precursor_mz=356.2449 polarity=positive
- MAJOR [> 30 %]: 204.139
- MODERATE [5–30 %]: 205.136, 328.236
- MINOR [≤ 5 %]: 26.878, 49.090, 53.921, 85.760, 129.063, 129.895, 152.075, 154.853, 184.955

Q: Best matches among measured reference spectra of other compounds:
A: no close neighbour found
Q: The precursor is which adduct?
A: [M+H]+
Q: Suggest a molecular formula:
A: C20H29N5O
Q: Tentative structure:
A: CC1CN(C(C)c2nnnn2C2CCCCC2)CC(c2ccccc2)O1
Q: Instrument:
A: Bruker timsTOF Pro 2
Q: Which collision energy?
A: 20 eV
Q: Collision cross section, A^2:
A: 280.3
